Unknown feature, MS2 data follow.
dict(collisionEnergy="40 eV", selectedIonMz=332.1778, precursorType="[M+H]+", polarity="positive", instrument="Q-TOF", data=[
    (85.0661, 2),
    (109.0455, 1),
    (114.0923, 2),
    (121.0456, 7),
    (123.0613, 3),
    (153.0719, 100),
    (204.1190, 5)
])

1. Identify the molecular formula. C18H22FN3O2
2. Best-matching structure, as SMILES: COC(C)(C(=O)N1CCC(n2ccnc2)CC1)c1ccccc1F
